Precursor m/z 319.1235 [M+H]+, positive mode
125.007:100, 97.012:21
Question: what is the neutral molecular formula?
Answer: C15H18N4O2S
Question: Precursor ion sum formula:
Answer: C15H19N4O2S+
Question: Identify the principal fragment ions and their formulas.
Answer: 125.007 C6H5OS+, 97.012 C5H5S+
Question: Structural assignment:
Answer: COc1ccnc(N2CCN(C(=O)c3sccc3C)CC2)n1
Question: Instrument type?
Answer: Bruker timsTOF Pro 2
Question: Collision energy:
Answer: 60 eV
Question: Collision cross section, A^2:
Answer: 168.1
